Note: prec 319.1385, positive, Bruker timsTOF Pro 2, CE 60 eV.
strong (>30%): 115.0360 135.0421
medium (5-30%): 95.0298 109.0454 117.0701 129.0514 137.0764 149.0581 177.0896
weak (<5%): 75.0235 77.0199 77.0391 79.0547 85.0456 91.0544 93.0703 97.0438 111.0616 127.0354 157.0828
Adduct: [M+H]+
Neutral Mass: 318.1304
Precursor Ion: C13H18F3N4O2+
Fragments: 177.0896 C9H12F3+; 149.0581 C7H8F3+; 137.0764 C9H10F+; 135.0421 C6H6F3+; 129.0514 C7H7F2+; 127.0354 C7H5F2+; 117.0701 C9H9+
Formula: C13H17F3N4O2
Rdbe: 6
Groups: amide; aniline nitrogen; trifluoromethyl
Smiles: Nc1nnc(CNC(=O)C23CCC(C(F)(F)F)(CC2)CC3)o1
